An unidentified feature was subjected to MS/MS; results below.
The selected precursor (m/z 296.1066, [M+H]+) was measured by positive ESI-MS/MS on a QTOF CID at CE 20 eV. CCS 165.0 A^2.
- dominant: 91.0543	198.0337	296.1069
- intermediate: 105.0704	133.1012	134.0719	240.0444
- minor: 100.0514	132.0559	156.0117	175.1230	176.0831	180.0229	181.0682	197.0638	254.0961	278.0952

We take [M+H]+, so the intact neutral weighs 296.1066 - 1.0073 = 295.0993 Da.
A 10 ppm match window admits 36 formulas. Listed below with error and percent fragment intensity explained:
C11H11F2N7O 0.0 ppm, 94%
C13H17N3O3S +0.9 ppm, 100%
C11H19FNO5P +2.8 ppm, 81%
C14H10FN7 +3.9 ppm, 83%
C10H15F2N3O5 +4.6 ppm, 82%
The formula C13H17N3O3S best accounts for the observed fragments, at +0.9 ppm and RDBE 7.
Fragment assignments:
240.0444 C9H10N3O3S+, loss of butene (C4H8)
198.0337 C7H8N3O2S+, loss of C6H10O
197.0638 C10H13O2S+, loss of C3H5N3O
181.0682 C10H13OS+, loss of C3H5N3O2
180.0229 C7H6N3OS+, loss of C6H12O2
156.0117 C6H6NO2S+, loss of C7H12N2O
133.1012 C10H13+, loss of C3H5N3O3S
Assign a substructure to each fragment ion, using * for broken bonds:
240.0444 *c1ccccc1S(=O)(=O)Nc1noc(C)n1
197.0638 *S(=O)(=O)c1ccccc1C(C)(C)C
156.0117 *NS(=O)(=O)c1ccccc1*
133.1012 *c1ccccc1C(C)(C)C
What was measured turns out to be Cc1nc(NS(=O)(=O)c2ccccc2C(C)(C)C)no1, i.e. C13H17N3O3S.
